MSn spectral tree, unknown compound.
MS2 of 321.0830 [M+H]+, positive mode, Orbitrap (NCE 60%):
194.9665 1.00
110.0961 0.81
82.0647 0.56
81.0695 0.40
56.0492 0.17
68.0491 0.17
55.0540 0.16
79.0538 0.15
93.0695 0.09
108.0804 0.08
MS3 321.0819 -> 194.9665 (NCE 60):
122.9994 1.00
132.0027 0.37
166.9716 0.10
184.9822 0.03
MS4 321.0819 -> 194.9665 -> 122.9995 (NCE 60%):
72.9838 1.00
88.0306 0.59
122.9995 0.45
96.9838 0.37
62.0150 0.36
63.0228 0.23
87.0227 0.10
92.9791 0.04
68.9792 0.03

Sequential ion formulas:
C16H18ClN2OS+ -(C7H14N2)-> C9H4ClOS+
1. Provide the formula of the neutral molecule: C16H17ClN2OS
2. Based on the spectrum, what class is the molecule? Benzothiophenes / 1-benzothiophenes
3. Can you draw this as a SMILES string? O=C(NC1CN2CCC1CC2)c1cc2cccc(Cl)c2s1
4. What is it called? Encenicline
